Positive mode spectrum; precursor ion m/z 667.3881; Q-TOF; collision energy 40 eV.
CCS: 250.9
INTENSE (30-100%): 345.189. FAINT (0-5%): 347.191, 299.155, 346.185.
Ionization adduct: [2M+Na]+
Neutral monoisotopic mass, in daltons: 322.2005
What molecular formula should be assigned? C16H26N4O3
Calculated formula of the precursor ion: C32H52N8NaO6+
